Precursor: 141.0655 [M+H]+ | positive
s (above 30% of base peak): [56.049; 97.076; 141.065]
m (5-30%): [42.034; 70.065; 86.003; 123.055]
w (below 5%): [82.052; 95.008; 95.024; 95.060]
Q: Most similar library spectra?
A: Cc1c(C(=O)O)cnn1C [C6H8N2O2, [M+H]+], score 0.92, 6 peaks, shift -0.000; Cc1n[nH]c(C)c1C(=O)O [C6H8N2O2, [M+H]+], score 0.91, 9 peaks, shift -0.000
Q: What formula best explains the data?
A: C6H8N2O2
Q: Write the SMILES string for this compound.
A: Cc1cnn(C)c1C(=O)O
Q: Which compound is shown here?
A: 1,4-dimethyl-1H-pyrazole-5-carboxylic acid
Q: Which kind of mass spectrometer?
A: Orbitrap ID-X
Q: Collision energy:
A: NCE 30%
